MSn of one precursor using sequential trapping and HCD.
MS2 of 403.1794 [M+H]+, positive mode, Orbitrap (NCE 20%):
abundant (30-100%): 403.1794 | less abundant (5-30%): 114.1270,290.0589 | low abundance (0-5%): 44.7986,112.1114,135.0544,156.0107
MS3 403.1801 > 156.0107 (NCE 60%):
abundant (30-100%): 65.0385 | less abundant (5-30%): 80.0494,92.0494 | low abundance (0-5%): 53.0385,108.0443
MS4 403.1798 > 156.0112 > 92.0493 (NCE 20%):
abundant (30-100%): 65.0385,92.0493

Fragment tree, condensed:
C20H27N4O3S+ -(C14H21N3O)-> C6H6NO2S+ -(O2S)-> C6H6N+
- what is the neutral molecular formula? C20H26N4O3S
- Proposed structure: C1C(C)CC(C)CN1S(=O)(=O)c1ccc(NC(=O)NCc2cccnc2)cc1
